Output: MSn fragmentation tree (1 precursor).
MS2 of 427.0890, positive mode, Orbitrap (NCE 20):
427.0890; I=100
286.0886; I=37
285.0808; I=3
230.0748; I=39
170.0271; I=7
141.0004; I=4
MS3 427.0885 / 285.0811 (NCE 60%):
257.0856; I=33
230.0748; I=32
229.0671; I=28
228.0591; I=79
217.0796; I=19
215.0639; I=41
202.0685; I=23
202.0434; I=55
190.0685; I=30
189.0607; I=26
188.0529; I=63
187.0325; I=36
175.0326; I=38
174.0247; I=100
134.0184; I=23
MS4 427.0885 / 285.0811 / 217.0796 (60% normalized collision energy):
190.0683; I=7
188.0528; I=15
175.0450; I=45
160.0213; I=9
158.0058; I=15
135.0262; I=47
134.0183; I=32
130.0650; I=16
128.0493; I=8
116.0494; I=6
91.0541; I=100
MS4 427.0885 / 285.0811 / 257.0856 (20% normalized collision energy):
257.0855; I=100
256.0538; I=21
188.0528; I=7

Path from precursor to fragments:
C20H19N4O3S2+, minus C6H6O2S gives C14H13N4OS+, minus CO gives C13H13N4S+
Adduct: [M+H]+
What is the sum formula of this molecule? C20H18N4O3S2
Structure, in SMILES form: CCc1nc(-c2cccc(-c3noc(CNS(=O)(=O)c4ccccc4)n3)c2)cs1
What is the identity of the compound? N-({3-[3-(2-ETHYL-1,3-THIAZOL-4-YL)PHENYL]-1,2,4-OXADIAZOL-5-YL}METHYL)BENZENESULFONAMIDE
